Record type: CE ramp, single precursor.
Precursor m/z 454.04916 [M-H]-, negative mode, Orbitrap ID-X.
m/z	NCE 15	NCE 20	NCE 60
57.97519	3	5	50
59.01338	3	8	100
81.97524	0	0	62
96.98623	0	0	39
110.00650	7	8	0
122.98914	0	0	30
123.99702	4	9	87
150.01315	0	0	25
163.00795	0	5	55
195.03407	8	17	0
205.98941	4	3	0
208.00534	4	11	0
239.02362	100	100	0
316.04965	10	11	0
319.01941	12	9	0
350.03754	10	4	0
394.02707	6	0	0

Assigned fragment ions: 195.03407 C7H7N4OS-; 163.00795 C6H3N4S-; 150.01315 C6H4N3S-; 123.99702 C4H2N3S-; 122.98914 C4HN3S-; 96.98623 C3HN2S-; 81.97524 C3NS-; 59.01338 C2H3O2-. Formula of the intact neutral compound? C16H17N5O7S2. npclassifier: Amino acids and Peptides > β-lactams > Cephalosporins. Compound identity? cefotaxime. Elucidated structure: CON=C(C(=O)NC1C(=O)N2C(C(=O)O)=C(COC(C)=O)CSC12)c1csc(N)n1.
